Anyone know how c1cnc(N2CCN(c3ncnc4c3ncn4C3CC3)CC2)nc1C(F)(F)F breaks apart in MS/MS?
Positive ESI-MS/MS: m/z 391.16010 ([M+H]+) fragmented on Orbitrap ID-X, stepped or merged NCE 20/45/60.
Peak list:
# Peak m/z	norm. int. (%)	Ion
160.06166	3	C7H6N5+
161.06932	3
162.07730	6	C7H8N5+
190.05862	29	C7H7F3N3+
202.10879	38	C10H12N5+
216.07442	15	C9H9F3N3+
391.15967	100	C17H18F3N8+
